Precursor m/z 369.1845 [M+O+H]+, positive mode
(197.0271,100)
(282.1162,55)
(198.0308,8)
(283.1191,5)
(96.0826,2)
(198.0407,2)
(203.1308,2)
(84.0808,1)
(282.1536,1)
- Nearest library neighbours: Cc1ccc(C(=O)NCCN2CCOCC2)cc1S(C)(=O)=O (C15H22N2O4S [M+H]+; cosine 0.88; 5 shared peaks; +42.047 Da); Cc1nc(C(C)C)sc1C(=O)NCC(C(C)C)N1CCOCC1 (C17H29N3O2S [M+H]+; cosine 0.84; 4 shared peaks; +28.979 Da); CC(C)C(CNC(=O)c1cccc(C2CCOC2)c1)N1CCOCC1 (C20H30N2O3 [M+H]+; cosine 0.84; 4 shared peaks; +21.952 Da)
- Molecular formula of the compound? C18H28N2O3S
- Best-matching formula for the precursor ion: C18H29N2O4S+
- Which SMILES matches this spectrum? CCN(CCCN1CCCC1)C(=O)c1ccc(C)c(S(C)(=O)=O)c1
- MS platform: Bruker timsTOF Pro 2
- Which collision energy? 40 eV
- CCS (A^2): 191.9
